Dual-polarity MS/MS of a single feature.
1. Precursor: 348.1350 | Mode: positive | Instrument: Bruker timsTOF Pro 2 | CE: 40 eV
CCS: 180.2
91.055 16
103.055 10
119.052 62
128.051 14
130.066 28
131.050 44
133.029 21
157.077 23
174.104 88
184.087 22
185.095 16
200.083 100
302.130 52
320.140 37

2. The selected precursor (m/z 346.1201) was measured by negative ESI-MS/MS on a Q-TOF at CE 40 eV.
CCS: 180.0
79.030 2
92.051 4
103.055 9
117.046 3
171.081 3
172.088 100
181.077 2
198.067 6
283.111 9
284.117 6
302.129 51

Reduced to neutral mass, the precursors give 347.1277 from 348.1350 as [M+H]+; 347.1274 from 346.1201 as [M-H]-.
Formula	C20H17N3O3
Fragments	from the [M-H]- precursor, 302.129 C19H16N3O-; 284.117 C19H14N3-; 198.067 C11H8N3O-; 172.088 C10H10N3-; 103.055 C8H7-
Smiles	Cc1cnn(-c2ccccc2)c1NC(=O)C1Cc2ccccc2C(=O)O1
